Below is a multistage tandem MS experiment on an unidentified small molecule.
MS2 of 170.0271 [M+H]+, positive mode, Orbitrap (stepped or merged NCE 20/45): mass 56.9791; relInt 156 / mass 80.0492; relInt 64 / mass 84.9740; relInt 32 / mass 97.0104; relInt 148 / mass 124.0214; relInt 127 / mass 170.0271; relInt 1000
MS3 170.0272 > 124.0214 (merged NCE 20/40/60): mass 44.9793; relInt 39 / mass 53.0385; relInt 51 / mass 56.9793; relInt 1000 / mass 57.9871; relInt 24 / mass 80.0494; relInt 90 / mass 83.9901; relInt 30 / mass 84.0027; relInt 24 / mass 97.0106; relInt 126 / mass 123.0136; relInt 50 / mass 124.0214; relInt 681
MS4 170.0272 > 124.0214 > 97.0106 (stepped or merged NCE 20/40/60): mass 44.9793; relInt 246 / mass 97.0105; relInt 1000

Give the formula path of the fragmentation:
C7H8NO2S+ -(CH2O2)-> C6H6NS+ -(CHN)-> C5H5S+
What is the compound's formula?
C7H7NO2S
Candidate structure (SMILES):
O=C(O)c1csc(C2CC2)n1
